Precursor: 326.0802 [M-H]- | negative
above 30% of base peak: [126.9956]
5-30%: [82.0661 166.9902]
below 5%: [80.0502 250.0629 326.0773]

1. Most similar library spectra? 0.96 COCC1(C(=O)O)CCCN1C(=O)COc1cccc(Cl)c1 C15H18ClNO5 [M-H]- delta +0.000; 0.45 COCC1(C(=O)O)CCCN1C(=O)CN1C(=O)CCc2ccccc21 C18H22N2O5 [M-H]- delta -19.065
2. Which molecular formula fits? C15H18ClNO5
3. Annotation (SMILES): COCC1(C(=O)O)CCCN1C(=O)COc1ccc(Cl)cc1
4. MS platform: Bruker timsTOF Pro 2
5. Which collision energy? stepped 20/40/60 eV
6. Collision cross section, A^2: 175.5
